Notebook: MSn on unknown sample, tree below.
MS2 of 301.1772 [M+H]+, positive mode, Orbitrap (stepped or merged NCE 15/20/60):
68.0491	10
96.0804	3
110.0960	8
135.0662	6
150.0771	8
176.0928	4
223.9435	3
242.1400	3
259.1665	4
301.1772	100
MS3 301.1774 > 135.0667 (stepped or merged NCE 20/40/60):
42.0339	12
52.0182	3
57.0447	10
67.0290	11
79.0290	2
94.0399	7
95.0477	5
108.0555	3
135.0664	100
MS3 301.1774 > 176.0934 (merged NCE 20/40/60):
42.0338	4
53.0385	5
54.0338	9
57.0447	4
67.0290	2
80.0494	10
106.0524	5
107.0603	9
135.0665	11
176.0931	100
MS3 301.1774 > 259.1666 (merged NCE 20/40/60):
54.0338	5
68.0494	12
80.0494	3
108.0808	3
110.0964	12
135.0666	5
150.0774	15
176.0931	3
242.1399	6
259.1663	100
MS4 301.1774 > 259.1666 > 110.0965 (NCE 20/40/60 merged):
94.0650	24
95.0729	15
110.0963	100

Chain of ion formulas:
C15H21N6O+ -(C9H14N2O)-> C6H7N4+
C15H21N6O+ -(C7H11NO)-> C8H10N5+
C15H21N6O+ -(C2H2O)-> C13H19N6+ -(C6H7N5)-> C7H12N+
1. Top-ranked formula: C15H20N6O
2. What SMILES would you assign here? CC(=O)N1CC2CC(C)N(c3ccc4nnc(C)n4n3)C2C1
3. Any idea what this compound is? 1-(2-methyl-1-{3-methyl-[1,2,4]triazolo[4,3-b]pyridazin-6-yl}-octahydropyrrolo[2,3-c]pyrrol-5-yl)ethan-1-one
